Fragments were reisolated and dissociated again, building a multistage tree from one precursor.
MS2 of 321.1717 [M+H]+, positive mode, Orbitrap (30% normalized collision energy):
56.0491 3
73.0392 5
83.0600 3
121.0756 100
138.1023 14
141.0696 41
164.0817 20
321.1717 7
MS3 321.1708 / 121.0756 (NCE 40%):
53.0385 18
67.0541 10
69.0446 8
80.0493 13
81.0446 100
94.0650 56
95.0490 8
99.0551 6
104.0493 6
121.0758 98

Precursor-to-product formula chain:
C19H21N4O+, minus C12H12N2O gives C7H9N2+
FORMULA	C19H20N4O
SMILES	O=C(NCc1cccc2ccccc12)NC1CCn2nccc2C1
